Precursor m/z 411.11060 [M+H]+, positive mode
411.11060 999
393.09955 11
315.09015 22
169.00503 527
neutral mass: 410.1033
formula: C22H19ClN2O4
precursor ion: C22H20ClN2O4+
smiles: COc1ccc(Cl)cc1C(=O)Nc1ccc2c(c1)CCCN2C(=O)c1ccco1
instrument: Orbitrap ID-X
collision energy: NCE 20%
